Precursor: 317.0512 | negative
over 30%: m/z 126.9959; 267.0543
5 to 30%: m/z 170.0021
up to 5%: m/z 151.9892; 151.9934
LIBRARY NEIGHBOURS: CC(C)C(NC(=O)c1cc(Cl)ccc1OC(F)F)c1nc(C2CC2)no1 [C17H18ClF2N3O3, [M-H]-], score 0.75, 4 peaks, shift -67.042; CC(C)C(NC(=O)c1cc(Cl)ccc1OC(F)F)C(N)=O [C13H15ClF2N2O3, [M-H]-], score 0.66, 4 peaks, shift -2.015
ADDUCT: [M-H]-
NEUTRAL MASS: 318.0583
CANDIDATE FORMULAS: C13H13ClF2N2O3 (+0.6 ppm), C17H16ClO2P (+2.6 ppm), C9H14F4N4S2 (-3.5 ppm); 77 CHNOPSFCl formulas within 10 ppm
FORMULA: C13H13ClF2N2O3
FRAGMENTS: 267.0543 C12H12ClN2O3-; 151.9892 C7H3ClNO-
SMILES: O=C1CCC(NC(=O)c2cc(Cl)ccc2OC(F)F)CN1
INSTRUMENT: Bruker timsTOF Pro 2
COLLISION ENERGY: 40 eV
CCS: 167.4
